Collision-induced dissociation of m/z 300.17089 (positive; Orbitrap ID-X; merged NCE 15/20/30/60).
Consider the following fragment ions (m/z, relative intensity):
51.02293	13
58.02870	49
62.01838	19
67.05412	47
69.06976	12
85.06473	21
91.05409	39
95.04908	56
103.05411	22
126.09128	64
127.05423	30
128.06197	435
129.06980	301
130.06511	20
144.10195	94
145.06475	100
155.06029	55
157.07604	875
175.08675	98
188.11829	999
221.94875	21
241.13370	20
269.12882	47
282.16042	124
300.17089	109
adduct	[M+H]+
precursor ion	C17H22N3O2+
fragments	282.16042 C17H20N3O+, 188.11829 C11H14N3+, 157.07604 C10H9N2+, 144.10195 C7H14NO2+, 126.09128 C7H12NO+
formula	C17H21N3O2
smiles	c1cccc(-c2cc(CN(C)C(=O)C3(O)CCCC3)[nH]n2)c1
